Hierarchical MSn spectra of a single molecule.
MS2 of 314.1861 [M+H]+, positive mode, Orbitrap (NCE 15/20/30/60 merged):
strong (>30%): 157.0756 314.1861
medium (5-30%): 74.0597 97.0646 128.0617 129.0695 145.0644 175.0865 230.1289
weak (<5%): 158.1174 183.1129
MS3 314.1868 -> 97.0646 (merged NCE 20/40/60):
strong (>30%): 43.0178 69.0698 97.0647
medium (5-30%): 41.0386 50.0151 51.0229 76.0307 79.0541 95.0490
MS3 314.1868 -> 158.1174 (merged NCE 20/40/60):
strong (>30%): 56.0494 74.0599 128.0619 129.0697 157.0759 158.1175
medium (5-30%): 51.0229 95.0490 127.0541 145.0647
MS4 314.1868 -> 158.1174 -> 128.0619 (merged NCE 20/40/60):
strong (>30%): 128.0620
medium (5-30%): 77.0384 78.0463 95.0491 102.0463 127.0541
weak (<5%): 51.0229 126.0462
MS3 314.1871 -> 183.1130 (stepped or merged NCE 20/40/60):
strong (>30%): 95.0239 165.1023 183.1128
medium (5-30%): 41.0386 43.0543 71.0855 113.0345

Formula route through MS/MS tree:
C18H24N3O2+ -(C12H15N3O)-> C6H9O+
C18H24N3O2+ -(C10H8N2)-> C8H16NO2+
Q: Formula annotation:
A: C18H23N3O2
Q: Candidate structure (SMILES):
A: c1ccc(-c2cc(CN3CCOC4(CCCOC4)C3)[nH]n2)cc1
